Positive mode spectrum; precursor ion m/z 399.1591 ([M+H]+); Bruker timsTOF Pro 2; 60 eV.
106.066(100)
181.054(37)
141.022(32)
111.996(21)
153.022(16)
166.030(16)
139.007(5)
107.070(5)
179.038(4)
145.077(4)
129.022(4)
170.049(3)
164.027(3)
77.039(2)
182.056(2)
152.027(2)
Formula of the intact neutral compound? C21H23ClN4O2. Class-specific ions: 77.039 = phenyl. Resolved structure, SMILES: O=C(Cc1ccc(NC(=O)C2CC2)cc1)NC1CCN(c2ncccc2Cl)C1.
